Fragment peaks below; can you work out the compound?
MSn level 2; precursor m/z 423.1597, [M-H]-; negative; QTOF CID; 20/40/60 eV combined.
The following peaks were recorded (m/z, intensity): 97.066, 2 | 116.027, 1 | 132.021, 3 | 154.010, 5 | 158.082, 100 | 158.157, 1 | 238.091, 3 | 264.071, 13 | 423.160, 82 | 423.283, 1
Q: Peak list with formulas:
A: 264.071 C13H14NO3S-; 238.091 C12H16NO2S-; 158.082 C7H12NO3-; 154.010 C7H6O2S-
Q: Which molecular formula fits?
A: C20H28N2O6S
Q: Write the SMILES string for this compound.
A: O=C(O)CC1(NC(=O)Cc2ccc(S(=O)(=O)N3CCCCC3)cc2)CCOCC1
